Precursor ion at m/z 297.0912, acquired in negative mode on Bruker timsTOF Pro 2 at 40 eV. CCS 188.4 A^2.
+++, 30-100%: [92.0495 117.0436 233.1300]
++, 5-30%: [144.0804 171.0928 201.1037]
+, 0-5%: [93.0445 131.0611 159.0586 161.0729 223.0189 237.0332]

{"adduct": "[M-H]-", "candidate_formulas": "C13H18N2O4S (-0.8 ppm), C16H14F4O (+1.3 ppm), C8H19ClN6O2S (+2.0 ppm), C14H19FN2S2 (+3.7 ppm), C9H20ClN4O3P (+7.8 ppm); 45 CHNOPSFCl formulas within 10 ppm", "formula": "C13H18N2O4S", "fragments": "237.0332 C10H9N2O3S-, 144.0804 C10H10N-, 92.0495 C6H6N-", "smiles": "COCC(NC(=O)c1ccc(S(N)(=O)=O)cc1)C1CC1"}
